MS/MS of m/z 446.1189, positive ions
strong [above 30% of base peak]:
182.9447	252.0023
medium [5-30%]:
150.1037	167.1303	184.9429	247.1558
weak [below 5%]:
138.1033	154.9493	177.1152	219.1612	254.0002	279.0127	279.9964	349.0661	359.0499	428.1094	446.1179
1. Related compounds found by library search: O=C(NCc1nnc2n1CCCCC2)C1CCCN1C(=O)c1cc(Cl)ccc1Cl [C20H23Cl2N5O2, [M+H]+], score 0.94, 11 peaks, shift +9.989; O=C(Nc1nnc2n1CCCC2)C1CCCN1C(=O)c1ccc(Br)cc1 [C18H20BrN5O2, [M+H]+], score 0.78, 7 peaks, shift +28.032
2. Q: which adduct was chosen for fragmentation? [M+H]+
3. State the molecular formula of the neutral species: C20H24BrN5O2
4. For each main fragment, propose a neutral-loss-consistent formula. 252.0023 C11H11BrNO+; 247.1558 C13H19N4O+; 182.9447 C7H4BrO+; 167.1303 C8H15N4+; 150.1037 C8H12N3+
5. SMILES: c12nnc(CNC(=O)C3CCCN3C(=O)c3ccc(Br)cc3)n1CCCCC2
6. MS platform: Bruker timsTOF Pro 2
7. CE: 40 eV
8. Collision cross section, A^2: 201.7
